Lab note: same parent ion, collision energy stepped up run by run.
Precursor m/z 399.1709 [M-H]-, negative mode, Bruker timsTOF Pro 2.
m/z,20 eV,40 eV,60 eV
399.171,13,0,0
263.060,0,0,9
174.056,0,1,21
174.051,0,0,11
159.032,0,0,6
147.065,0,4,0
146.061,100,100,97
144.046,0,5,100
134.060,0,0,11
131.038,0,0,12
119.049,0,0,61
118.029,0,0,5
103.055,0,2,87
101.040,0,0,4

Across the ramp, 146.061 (C9H8NO-) is the base peak at the low end and 144.046 (C9H6NO-) at the high end.
{"fragments": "174.056 C10H8NO2-, 146.061 C9H8NO-, 144.046 C9H6NO-, 134.060 C8H8NO-, 131.038 C8H5NO-, 119.049 C8H7O-, 103.055 C8H7-", "formula": "C25H24N2O3", "name": "N-[(1S)-1-[3-(benzyloxy)phenyl]ethyl]-1-oxo-1,2,3,4-tetrahydroisoquinoline-4-carboxamide", "smiles": "CC(NC(=O)C1CNC(=O)c2ccccc21)c1cccc(OCc2ccccc2)c1"}
